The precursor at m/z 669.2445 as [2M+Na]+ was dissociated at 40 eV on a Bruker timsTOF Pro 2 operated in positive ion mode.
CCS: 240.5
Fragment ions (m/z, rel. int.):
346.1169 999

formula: C18H17N3O3
fragments: 346.1169 C18H17N3NaO3+
